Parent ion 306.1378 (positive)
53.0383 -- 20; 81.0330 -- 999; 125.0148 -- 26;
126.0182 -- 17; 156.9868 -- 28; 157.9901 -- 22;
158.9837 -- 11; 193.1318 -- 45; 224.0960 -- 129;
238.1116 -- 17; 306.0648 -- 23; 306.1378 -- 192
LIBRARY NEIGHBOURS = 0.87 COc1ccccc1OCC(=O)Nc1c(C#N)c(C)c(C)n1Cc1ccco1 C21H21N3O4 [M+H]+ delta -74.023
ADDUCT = [M+H]+
NEUTRAL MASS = 305.1310
FORMULA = C14H19N5OS
CLASS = Organoheterocyclic compounds > Triazines > Aminotriazines
NAME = [1,3,5]Triazine, 2-amino-4-(furan-2-ylmethylsulfanylmethyl)-6-(piperidin-1-yl)-
SMILES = c1(N)nc(CSCc2ccco2)nc(N2CCCCC2)n1
INSTRUMENT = Orbitrap ID-X
COLLISION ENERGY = 30% (normalized)
